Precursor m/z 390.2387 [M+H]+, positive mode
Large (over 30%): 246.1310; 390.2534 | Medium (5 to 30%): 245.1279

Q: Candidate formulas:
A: C21H31N3O4 (-0.1 ppm), C17H35F3NO3P (+1.9 ppm), C16H32ClN7O2 (+2.1 ppm), C16H34F3N3O2S (-2.5 ppm), C22H32FN3S (+3.4 ppm); 25 CHNOPSFCl formulas within 5 ppm
Q: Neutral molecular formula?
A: C21H31N3O4
Q: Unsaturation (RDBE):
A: 8
Q: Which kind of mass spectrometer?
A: Orbitrap ID-X
Q: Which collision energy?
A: NCE 20%
